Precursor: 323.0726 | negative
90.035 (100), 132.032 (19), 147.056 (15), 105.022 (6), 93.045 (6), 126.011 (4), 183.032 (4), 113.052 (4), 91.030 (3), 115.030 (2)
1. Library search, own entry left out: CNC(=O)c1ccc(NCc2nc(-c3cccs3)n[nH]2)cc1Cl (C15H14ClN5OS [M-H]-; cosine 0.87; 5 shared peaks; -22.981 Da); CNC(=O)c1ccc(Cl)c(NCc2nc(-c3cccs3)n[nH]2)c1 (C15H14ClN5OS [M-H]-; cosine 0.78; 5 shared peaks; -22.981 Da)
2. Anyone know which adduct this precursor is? [M-H]-
3. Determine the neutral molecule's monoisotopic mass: 324.0789
4. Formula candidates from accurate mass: C16H18Cl2N2O (+0.8 ppm), C14H14ClFN4O2 (+2.9 ppm), C9H15Cl2FN8 (+5.6 ppm), C16H13N4O2P (+7.0 ppm); 84 CHNOPSFCl formulas within 10 ppm
5. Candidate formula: C14H14ClFN4O2
6. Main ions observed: 147.056 C8H7N2O-, 93.045 C5H5N2-, 90.035 C6H4N-
7. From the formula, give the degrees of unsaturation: 9
8. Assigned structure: CNC(=O)c1ccc(NC(=O)c2cnn(CCF)c2)cc1Cl
9. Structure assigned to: N-[3-chloro-4-(methylcarbamoyl)phenyl]-1-(2-fluoroethyl)-1H-pyrazole-4-carboxamide
10. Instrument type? Bruker timsTOF Pro 2
11. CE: 60 eV
12. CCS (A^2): 179.9
